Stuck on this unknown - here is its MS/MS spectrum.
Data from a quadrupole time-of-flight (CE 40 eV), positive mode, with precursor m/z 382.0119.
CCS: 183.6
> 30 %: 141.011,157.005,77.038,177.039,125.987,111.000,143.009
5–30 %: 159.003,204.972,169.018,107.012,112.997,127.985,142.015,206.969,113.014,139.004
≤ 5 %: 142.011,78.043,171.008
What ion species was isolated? [M+H]+. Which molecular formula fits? C14H11ClF3NO4S. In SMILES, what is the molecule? COc1ccc(S(=O)(=O)Nc2cc(C(F)(F)F)ccc2O)cc1Cl. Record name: 3-chloro-N-[2-hydroxy-5-(trifluoromethyl)phenyl]-4-methoxybenzene-1-sulfonamide.
